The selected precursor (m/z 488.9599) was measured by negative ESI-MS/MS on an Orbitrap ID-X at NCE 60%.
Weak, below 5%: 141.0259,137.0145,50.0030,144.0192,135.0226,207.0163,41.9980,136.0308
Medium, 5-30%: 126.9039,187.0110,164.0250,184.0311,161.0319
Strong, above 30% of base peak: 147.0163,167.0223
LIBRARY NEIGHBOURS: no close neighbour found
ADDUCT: [M+Cl]-
FORMULA: C14H11F4IN4O
GROUPS: amide; benzene ring; pyrazole
SMILES: O=C(Cn1nc(C(F)F)cc1C(F)F)NN=Cc1cccc(I)c1
